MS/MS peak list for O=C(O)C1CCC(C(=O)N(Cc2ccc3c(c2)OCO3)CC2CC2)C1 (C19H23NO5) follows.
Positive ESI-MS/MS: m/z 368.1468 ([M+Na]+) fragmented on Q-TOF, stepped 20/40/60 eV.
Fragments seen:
> 368.1475 100% C19H23NNaO5+
> 135.0442 79% C8H7O2+
> 168.1026 22% C9H14NO2+
> 328.1583 11%
> 77.0382 5% C6H5+
> 105.0352 4% C7H5O+
> 140.1046 3%
> 228.1008 3% C14H14NO2+
CCS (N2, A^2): 193.7
